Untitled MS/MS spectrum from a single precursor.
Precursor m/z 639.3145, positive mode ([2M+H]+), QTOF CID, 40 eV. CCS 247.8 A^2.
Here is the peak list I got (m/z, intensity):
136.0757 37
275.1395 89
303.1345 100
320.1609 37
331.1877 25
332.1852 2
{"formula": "C16H21N3O4", "smiles": "N1(c2ccccc2OC)CC(C(=O)NC(C)(C)C(N)=O)CC1=O", "name": "2-{[1-(2-methoxyphenyl)-5-oxopyrrolidin-3-yl]formamido}-2-methylpropanamide"}
